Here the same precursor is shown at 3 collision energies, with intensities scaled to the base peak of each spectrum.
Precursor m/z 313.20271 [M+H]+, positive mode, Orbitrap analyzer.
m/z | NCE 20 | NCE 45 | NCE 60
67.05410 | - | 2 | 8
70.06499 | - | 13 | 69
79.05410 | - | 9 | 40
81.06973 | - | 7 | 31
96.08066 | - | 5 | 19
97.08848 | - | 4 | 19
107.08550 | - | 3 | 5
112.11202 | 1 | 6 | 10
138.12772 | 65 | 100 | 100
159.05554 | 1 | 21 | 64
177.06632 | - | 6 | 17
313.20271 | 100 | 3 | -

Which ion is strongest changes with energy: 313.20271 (C18H25N4O+) at the low end, 138.12772 (C9H16N+) at the high end.
Fragments	159.05554 C9H7N2O+; 138.12772 C9H16N+; 97.08848 C6H11N+; 96.08066 C6H10N+; 81.06973 C6H9+; 79.05410 C6H7+; 70.06499 C4H8N+
Formula	C18H24N4O
Smiles	CN1C2CCCC1CC(NC(=O)c1nn(C)c3ccccc13)C2
